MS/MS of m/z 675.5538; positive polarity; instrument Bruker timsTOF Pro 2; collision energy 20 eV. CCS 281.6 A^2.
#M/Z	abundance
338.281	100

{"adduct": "[2M+H]+", "formula": "C19H35N3O2", "rdbe": "4"}
